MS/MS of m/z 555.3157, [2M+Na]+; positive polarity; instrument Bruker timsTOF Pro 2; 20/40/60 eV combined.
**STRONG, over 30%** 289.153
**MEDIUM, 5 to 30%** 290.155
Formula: C14H22N2O3
Fragments: 289.153 C14H22N2NaO3+
